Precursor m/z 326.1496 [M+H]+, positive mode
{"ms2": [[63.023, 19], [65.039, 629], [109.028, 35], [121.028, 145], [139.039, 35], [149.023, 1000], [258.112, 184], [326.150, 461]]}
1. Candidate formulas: C15H23ClF3NO (+0.9 ppm), C18H19N3O3 (-1.0 ppm), C11H19N9OS (-3.1 ppm); 19 CHNOPSFCl formulas within 5 ppm
2. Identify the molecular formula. C18H19N3O3
3. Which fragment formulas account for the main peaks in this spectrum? 258.112 C15H16NO3+, 149.023 C8H5O3+, 121.028 C7H5O2+, 109.028 C6H5O2+, 65.039 C5H5+
4. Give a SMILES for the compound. O=C(c1ccc2c(c1)OCO2)N1C2CCC1CC(n1ccnc1)C2
5. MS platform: Orbitrap ID-X, MSn scans merged into one pseudo-MS2
6. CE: NCE 20/30/40/60 merged
